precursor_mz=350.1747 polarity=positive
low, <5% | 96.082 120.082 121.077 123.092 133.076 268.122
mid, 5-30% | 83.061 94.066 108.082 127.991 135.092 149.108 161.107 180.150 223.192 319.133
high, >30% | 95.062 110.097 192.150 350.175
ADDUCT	[M+H]+
CANDIDATE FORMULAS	C14H27N3O5S (+0.8 ppm), C17H24ClN5O (+1.4 ppm), C17H23F4NO2 (+2.7 ppm), C15H28FN3OS2 (+4.7 ppm), C18H19N7O (+6.6 ppm); 47 CHNOPSFCl formulas within 10 ppm
FORMULA	C17H24ClN5O
SMILES	CN(CC1CCCN(C)C1c1cncn1C)C(=O)c1cc(Cl)c[nH]1
INSTRUMENT	Bruker timsTOF Pro 2
COLLISION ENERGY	20/40/60 eV combined
CCS	183.6
